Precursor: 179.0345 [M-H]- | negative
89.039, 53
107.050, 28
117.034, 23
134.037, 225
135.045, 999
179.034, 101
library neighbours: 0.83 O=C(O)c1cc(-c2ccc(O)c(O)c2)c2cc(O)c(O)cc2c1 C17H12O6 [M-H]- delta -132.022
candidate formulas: C7H10F2OS (-1.5 ppm), C9H8O4 (-2.7 ppm), C10H9FS (+4.9 ppm); 4 CHNOPSFCl formulas within 5 ppm
formula: C9H8O4
fragments: 135.045 C8H7O2-; 134.037 C8H6O2-; 89.039 C7H5-
rdbe: 6
class: Hydroxycinnamic acids and derivatives
np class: Shikimates and Phenylpropanoids / Phenylpropanoids (C6-C3) / Cinnamic acids and derivatives
smiles: O=C(O)C=Cc1ccc(O)c(O)c1
name: caffeic acid
instrument: Orbitrap ID-X, MSn scans merged into one pseudo-MS2
collision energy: merged NCE 20/30/40/60
